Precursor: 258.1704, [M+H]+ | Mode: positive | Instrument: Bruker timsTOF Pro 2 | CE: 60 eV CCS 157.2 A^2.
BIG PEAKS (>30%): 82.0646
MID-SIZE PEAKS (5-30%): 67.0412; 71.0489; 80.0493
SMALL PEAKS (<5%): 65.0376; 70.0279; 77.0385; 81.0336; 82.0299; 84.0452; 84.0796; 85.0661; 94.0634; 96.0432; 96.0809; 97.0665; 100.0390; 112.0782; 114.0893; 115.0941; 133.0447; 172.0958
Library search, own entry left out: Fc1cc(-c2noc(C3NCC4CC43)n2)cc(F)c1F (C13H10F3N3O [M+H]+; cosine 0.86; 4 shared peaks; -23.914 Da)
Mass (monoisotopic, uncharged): 257.1627
Empirical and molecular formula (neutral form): C13H23NO4
Fragment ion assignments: 82.0646 C5H8N+; 82.0299 C4H4NO+; 81.0336 C5H5O+; 80.0493 C5H6N+; 71.0489 C4H7O+; 70.0279 C3H4NO+; 67.0412 C4H5N+
Give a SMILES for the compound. COCC1CC(OC)CN1C(=O)COCC1CC1
